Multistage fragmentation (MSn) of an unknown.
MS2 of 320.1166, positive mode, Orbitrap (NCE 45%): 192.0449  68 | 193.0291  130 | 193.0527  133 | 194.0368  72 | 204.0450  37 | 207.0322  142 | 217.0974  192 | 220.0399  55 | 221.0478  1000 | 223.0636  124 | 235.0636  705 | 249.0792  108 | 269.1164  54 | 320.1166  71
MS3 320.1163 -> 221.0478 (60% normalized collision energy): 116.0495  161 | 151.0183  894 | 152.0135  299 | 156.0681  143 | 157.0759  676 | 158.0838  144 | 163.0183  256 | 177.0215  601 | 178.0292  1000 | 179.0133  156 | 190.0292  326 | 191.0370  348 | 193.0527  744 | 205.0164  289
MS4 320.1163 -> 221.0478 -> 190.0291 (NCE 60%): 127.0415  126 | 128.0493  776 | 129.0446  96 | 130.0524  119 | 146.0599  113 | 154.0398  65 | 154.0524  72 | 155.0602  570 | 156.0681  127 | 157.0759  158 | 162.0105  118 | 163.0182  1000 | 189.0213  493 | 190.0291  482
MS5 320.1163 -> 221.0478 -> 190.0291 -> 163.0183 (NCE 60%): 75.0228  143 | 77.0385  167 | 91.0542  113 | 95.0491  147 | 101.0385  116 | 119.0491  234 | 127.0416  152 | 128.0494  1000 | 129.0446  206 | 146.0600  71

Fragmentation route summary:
C16H19ClN3O2+ -(C5H9NO)-> C11H10ClN2O+ -(CH3O)-> C10H7ClN2+ -(CHN)-> C9H6ClN+
adduct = [M+H]+
formula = C16H18ClN3O2
smiles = COc1ccc2ncc(Cl)c(N(C)CC(=O)NC3CC3)c2c1
